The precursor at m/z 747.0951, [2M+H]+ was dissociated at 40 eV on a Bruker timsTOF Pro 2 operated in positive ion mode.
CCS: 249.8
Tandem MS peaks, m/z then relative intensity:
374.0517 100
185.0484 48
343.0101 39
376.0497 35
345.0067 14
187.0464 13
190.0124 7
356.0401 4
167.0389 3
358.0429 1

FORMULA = C15H11ClF3N3O3
